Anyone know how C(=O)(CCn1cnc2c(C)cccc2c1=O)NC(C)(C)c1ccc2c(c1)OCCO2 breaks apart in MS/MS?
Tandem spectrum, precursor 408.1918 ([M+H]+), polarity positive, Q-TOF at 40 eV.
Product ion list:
149.0607   10 C9H9O2+, 161.0719   17 C9H9N2O+, 177.0918   100 C11H13O2+, 215.0826   6 C12H11N2O2+, 232.1093   9 C12H14N3O2+
